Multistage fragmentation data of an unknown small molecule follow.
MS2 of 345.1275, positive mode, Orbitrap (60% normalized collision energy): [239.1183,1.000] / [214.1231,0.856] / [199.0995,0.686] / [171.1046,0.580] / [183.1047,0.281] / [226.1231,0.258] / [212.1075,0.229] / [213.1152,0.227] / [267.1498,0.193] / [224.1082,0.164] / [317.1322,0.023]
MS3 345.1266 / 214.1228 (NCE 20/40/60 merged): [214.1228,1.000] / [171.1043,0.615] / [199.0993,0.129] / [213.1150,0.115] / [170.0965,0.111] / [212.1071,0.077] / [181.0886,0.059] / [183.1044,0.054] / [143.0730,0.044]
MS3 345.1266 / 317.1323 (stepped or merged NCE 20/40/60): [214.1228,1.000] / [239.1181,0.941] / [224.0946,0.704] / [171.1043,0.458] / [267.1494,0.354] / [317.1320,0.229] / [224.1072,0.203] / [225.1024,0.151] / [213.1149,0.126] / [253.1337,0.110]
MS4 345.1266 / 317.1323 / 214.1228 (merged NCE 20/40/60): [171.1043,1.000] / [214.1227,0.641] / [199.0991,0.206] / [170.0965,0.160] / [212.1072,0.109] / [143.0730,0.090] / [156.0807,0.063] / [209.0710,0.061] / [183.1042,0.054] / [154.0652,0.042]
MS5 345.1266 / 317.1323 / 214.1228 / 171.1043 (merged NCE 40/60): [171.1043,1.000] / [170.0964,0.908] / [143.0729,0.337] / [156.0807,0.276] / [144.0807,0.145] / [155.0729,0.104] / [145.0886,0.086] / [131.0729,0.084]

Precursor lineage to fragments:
C18H21N2O3S+, minus CO gives C17H21N2O2S+
Question: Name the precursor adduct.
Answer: [M+H]+
Question: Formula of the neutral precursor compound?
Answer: C18H20N2O3S
Question: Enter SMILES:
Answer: COc1ccc2nc(C3CC3)cc(C(=O)N3CC[S+]([O-])CC3)c2c1
